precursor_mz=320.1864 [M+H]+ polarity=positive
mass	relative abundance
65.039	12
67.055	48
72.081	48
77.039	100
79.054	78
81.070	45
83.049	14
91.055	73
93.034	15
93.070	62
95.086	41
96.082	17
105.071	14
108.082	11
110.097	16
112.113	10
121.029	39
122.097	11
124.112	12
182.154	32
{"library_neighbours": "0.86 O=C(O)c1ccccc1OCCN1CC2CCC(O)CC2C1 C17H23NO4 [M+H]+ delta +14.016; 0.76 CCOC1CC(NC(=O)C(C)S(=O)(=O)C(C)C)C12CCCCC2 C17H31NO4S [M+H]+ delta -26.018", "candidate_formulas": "C18H25NO4 (+2.4 ppm), C19H26FNS (+6.7 ppm), C15H29NO4S (-8.2 ppm); 19 CHNOPSFCl formulas within 10 ppm", "formula": "C18H25NO4", "fragments": "91.055 C7H7+; 79.054 C6H7+; 77.039 C6H5+", "diagnostic_ions": "77.039 = phenyl", "smiles": "O=C(O)c1ccccc1OCCN1CCCC2(CCOCC2)C1", "instrument": "Bruker timsTOF Pro 2", "collision_energy": "60 eV", "ccs": "172.2"}
